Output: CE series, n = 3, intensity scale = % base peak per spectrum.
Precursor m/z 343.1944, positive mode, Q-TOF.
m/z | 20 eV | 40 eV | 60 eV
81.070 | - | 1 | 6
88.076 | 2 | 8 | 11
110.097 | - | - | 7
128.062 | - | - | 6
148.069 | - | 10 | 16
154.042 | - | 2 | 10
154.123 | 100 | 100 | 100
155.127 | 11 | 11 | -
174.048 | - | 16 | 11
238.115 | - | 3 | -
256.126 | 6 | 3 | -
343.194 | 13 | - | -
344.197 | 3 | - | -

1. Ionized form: [M+H]+
2. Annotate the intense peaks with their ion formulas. 174.048 C6H6F2N3O+, 154.123 C9H16NO+, 154.042 C6H5FN3O+, 148.069 C5H8F2N3+, 88.076 C4H10NO+
3. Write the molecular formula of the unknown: C16H24F2N4O2
4. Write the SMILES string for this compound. O=C(CC1(N2CCOCC2)CCCC1)Nc1ccn(CC(F)F)n1
5. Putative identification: N-[1-(2,2-difluoroethyl)-1H-pyrazol-3-yl]-2-[1-(morpholin-4-yl)cyclopentyl]acetamide
